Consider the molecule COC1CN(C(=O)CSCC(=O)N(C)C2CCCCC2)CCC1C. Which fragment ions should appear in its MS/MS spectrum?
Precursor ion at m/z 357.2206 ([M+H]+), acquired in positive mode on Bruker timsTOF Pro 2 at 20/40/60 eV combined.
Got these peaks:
<5%: m/z 114.128 [C7H16N+], 130.123 [C7H16NO+], 146.028 [C5H8NO2S+], 275.143 [C12H23N2O3S+]
5-30%: m/z 96.082 [C6H10N+], 98.097 [C6H12N+], 99.081 [C6H11O+], 118.033 [C4H8NOS+], 128.108 [C7H14NO+], 200.111 [C10H18NOS+], 228.106 [C11H18NO2S+]
>30%: m/z 142.123 [C8H16NO+], 216.106 [C10H18NO2S+], 244.101 [C11H18NO3S+], 357.221 [C18H33N2O3S+]
Ion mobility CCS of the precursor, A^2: 189.6
